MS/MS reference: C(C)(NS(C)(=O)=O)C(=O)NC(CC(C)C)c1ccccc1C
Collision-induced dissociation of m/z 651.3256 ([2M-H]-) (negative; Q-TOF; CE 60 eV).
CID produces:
- S > 30 %: 247.181; 325.159
- M 5–30 %: 63.960; 78.987; 87.057
- W ≤ 5 %: 248.165
Ion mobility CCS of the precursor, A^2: 247.7
